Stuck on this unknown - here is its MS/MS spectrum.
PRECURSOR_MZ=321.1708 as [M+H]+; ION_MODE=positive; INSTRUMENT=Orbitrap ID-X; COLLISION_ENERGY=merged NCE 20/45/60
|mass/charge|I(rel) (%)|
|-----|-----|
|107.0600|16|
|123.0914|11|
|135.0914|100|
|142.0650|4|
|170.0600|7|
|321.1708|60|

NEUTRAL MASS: 320.1637
PRECURSOR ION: C19H21N4O+
FORMULA: C19H20N4O
GROUPS: amide; benzene ring; pyrazole
SMILES: O=C(NCc1cnn2c1CCCC2)c1ccc(-n2cccc2)cc1
